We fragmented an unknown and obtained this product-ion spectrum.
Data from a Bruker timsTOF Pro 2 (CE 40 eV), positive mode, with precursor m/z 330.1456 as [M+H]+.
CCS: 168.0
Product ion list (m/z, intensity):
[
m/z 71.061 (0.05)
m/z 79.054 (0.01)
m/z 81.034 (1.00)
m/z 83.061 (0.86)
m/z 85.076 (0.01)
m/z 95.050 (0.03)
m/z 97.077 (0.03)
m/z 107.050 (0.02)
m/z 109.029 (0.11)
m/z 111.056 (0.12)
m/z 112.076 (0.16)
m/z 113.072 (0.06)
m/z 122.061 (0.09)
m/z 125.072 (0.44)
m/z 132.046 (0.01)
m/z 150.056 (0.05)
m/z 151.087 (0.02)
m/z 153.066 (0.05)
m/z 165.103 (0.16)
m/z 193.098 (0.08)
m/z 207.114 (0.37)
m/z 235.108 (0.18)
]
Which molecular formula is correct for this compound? C17H19N3O4
Write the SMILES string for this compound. CC(=O)N1CCN(C(=O)c2ccc(Cn3ccccc3=O)o2)CC1
Title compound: 1-{[5-(4-acetylpiperazine-1-carbonyl)furan-2-yl]methyl}-1,2-dihydropyridin-2-one
